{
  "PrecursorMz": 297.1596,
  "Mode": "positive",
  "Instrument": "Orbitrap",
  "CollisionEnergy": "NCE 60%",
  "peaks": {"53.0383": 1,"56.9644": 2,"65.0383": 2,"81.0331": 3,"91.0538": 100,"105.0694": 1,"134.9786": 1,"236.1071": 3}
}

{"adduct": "[M+H-H2O]+", "neutral_mass": "314.1630", "formula": "C18H22N2O3", "fragments": "236.1071 C16H14NO+; 91.0538 C7H7+", "rdbe": "9", "name": "2-{[benzyl(2-cyanoethyl)amino]carbonyl}cyclohexanecarboxylic acid", "smiles": "N#CCCN(Cc1ccccc1)C(=O)C1CCCCC1C(=O)O"}
